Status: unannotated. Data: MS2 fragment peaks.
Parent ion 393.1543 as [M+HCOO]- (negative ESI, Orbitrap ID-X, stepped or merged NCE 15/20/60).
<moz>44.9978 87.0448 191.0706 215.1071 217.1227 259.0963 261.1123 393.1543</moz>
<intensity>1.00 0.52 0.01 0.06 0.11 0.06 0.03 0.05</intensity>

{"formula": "C19H24O6", "rdbe": "8", "smiles": "C=C1C(=O)OC2C=C(C)C(=O)C=CC(C)(O)CC(OC(=O)C(C)C)C12", "name": "tagitinin C"}
